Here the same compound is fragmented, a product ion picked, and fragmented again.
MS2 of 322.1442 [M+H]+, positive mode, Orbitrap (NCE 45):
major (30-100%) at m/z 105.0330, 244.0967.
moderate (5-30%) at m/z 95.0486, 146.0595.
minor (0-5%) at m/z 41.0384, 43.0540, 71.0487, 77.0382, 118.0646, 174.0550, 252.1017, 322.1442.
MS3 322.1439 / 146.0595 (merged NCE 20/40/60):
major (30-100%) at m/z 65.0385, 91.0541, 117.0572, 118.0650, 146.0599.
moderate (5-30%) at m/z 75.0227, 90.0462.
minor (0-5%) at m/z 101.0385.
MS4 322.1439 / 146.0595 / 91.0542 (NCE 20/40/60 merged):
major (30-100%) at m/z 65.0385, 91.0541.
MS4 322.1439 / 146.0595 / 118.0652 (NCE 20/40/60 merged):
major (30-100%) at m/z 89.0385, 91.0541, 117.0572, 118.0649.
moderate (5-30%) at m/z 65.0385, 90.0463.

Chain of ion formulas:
C20H20NO3+, minus C11H12O2 gives C9H8NO+, minus C2HNO gives C7H7+
C20H20NO3+, minus C11H12O2 gives C9H8NO+, minus CO gives C8H8N+
- Give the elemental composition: C20H19NO3
- Chemotaxonomic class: Organic oxygen compounds / Organooxygen compounds
- Annotation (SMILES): Cc1c(C(=O)c2ccccc2)oc2cc(NC(=O)C(C)C)ccc12
